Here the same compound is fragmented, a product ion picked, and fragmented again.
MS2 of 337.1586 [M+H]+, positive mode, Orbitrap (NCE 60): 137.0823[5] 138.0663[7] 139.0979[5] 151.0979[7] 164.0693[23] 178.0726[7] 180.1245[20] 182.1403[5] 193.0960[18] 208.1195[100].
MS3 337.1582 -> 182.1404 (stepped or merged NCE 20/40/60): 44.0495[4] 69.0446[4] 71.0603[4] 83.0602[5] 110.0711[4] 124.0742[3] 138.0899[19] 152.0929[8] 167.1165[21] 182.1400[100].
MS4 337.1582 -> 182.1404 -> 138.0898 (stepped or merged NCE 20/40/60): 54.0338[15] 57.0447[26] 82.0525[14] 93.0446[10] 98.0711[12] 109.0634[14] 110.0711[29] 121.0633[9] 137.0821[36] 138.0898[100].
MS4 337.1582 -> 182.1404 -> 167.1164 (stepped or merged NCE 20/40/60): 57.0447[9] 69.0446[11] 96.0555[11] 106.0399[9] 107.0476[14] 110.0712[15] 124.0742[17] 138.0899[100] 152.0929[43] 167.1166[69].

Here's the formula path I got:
C15H19F2N6O+ -(C7H3F2NO)-> C8H16N5+ -(C2H6N)-> C6H10N4+
C15H19F2N6O+ -(C7H3F2NO)-> C8H16N5+ -(CH3)-> C7H13N5+
- What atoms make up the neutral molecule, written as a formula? C15H18F2N6O
- What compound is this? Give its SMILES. CN(C)c1ncc(NC(=O)Nc2cc(F)cc(F)c2)c(N(C)C)n1
